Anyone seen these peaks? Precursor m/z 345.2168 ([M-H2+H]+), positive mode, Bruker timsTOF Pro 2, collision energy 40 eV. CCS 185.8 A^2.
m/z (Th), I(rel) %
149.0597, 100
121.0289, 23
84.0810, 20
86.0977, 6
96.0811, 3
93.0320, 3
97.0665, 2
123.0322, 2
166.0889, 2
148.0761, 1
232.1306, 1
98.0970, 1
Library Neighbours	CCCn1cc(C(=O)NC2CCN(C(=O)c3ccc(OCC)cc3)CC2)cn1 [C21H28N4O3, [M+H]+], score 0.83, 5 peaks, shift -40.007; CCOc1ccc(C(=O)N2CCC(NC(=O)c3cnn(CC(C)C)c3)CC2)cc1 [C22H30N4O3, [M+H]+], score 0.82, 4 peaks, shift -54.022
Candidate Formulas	C20H30N2O3 (-1.4 ppm), C14H31N6O2P (+1.6 ppm), C13H27FN8O2 (+3.1 ppm), C17H31FN2O4 (-4.7 ppm), C18H27FN6 (-8.5 ppm); 18 CHNOPSFCl formulas within 10 ppm
Formula	C20H30N2O3
Fragments	149.0597 C9H9O2+; 121.0289 C7H5O2+; 96.0811 C6H10N+; 86.0977 C5H12N+; 84.0810 C5H10N+
Diagnostic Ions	84.0810 = tetrahydropyridinium (piperidine type)
Smiles	CCOc1ccc(C(=O)NCC2(N3CCCCC3)CCOCC2)cc1
